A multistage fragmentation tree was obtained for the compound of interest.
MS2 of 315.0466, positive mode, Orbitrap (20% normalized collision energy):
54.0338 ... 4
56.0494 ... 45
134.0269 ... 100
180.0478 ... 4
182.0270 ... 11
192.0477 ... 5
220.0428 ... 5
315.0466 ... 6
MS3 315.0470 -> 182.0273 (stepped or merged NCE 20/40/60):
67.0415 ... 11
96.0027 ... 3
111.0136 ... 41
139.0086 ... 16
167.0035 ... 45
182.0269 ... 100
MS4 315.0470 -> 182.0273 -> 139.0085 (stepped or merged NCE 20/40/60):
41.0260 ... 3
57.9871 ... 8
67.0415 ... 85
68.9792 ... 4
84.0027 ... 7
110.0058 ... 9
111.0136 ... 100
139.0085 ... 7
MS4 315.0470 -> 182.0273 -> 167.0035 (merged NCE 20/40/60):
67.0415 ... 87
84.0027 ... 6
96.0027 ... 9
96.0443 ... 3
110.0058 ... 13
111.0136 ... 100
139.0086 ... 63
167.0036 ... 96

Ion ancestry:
C12H15N2O4S2+ -(C4H7NO2S)-> C8H8NO2S+ -(C2H3O)-> C6H5NOS+
C12H15N2O4S2+ -(C4H7NO2S)-> C8H8NO2S+ -(CH3)-> C7H5NO2S+
Adduct	[M+H]+
Formula	C12H14N2O4S2
Smiles	c1(OC2CN(S(C)(=O)=O)C2)nc2c(OC)cccc2s1
